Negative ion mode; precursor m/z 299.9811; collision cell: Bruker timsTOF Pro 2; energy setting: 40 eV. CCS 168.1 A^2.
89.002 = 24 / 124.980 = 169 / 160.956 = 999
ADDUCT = [M-H]-
FORMULA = C10H8Cl2F3NO2
PRECURSOR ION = C10H7Cl2F3NO2-
SMILES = O=C(COc1ccc(Cl)cc1Cl)NCC(F)(F)F
